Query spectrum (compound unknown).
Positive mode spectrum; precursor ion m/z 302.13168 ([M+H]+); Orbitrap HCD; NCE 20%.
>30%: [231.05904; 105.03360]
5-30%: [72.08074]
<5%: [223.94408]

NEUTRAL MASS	301.1249
FRAGMENTS	231.05904 C12H11N2OS+; 105.03360 C7H5O+; 72.08074 C4H10N+
DIAGNOSTIC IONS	105.03360 = benzoyl
FORMULA	C16H19N3OS
GROUPS	amide, tertiary amine, benzene ring, pyrrolidine, thiazole
SMILES	Cc1nc(NC(=O)c2ccccc2)sc1CN1CCCC1
